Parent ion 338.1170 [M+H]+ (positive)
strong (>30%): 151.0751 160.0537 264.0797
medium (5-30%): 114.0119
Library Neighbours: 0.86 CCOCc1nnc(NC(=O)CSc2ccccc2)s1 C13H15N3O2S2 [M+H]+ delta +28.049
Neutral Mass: 337.1096
Formula: C15H19N3O4S
Precursor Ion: C15H20N3O4S+
Fragments: 264.0797 C12H14N3O2S+; 160.0537 C5H10N3OS+; 151.0751 C9H11O2+
Smiles: c1(OC)cc(CC(=O)Nc2nnc(COCC)s2)ccc1OC
Instrument: Orbitrap ID-X
Collision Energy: NCE 30
